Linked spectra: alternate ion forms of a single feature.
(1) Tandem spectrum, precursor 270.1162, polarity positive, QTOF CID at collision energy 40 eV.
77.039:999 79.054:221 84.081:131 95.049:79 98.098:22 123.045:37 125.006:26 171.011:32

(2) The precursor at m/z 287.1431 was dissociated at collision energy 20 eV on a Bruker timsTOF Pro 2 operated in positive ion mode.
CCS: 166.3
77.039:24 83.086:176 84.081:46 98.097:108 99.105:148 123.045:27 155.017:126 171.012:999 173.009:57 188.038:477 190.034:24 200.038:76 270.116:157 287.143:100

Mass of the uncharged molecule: 286.1355 from 270.1162 as [M+H-NH3]+; 286.1358 from 287.1431 as [M+H]+.
FORMULA: C13H22N2O3S
FRAGMENTS: from the [M+H-NH3]+ precursor, 171.011 C7H7O3S+; 95.049 C6H7O+; 84.081 C5H10N+; 79.054 C6H7+; 77.039 C6H5+
SMILES: CCC(N)(CC)CNS(=O)(=O)c1ccccc1OC
